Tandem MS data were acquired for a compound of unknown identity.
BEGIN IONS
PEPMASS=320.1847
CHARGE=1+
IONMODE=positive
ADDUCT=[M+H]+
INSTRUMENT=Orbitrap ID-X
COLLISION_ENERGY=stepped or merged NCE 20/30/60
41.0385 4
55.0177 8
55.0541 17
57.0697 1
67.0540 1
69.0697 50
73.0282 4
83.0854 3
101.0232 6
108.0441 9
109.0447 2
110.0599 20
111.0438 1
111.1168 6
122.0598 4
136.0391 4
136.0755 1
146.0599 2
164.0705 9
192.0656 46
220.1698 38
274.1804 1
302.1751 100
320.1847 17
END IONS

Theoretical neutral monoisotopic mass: 319.1784. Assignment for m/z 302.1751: C18H24NO3+. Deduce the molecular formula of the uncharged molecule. C18H25NO4. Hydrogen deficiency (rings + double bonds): 7. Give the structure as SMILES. c1(NC(=O)CCC(=O)O)ccc(OCCC2CCCCC2)cc1.
